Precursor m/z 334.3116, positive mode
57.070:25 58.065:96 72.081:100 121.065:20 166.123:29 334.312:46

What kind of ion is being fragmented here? [M]+. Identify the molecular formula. C22H40NO+. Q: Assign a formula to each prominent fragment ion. 166.123 C10H16NO+; 72.081 C4H10N+; 58.065 C3H8N+. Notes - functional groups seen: quaternary ammonium; benzene ring; long alkyl chain. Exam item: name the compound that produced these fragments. Domiphen. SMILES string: CCCCCCCCCCCC[N+](C)(C)CCOc1ccccc1. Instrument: Orbitrap ID-X. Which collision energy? NCE 45.
